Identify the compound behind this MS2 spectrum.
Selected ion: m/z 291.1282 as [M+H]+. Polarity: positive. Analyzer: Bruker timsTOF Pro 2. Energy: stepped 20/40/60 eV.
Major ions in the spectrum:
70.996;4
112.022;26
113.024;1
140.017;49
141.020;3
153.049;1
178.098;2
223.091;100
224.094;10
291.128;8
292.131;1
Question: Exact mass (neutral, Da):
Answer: 290.1201
Question: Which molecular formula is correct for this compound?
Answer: C14H18N4OS
Question: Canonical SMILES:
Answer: Cc1nc(C)c(C(=O)N2CCCC2Cn2cccn2)s1
Question: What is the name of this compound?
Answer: 2,4-dimethyl-5-{2-[(1H-pyrazol-1-yl)methyl]pyrrolidine-1-carbonyl}-1,3-thiazole
